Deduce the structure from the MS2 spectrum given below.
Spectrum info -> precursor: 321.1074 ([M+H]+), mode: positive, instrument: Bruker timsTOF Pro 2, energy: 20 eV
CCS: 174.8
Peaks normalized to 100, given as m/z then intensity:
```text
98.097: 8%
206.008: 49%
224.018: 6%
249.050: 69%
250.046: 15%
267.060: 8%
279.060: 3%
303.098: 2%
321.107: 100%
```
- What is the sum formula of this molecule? C16H17FN2O2S
- Which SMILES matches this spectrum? CCC1CN(C(=O)c2csc(-c3ccc(F)cc3)n2)CCO1
